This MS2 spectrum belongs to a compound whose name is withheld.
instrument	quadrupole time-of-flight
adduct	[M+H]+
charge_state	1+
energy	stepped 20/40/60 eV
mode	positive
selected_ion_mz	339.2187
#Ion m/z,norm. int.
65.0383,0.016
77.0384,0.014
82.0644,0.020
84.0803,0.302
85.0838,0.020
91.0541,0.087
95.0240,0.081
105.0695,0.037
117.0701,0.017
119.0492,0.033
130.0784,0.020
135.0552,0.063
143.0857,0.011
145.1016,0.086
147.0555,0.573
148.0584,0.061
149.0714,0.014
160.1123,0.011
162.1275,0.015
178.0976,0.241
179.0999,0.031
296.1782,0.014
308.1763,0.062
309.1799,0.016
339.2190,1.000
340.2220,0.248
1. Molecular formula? C20H26N4O
2. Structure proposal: Cc1ccccc1C1CCN(C(=O)c2cc(C3CCCN3C)n[nH]2)C1
3. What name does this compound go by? 5-[3-(2-methylphenyl)pyrrolidine-1-carbonyl]-3-(1-methylpyrrolidin-2-yl)-1H-pyrazole
